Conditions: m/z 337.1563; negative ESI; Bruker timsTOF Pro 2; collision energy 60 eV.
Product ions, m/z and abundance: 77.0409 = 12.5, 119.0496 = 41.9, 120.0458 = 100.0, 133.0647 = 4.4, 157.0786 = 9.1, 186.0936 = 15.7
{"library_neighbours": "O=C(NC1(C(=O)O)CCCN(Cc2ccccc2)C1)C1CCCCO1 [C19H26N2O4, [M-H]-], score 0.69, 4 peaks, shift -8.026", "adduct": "[M-H]-", "formula": "C20H22N2O3", "smiles": "O=C(NCC1(NC(=O)c2ccccc2)CCOCC1)c1ccccc1"}
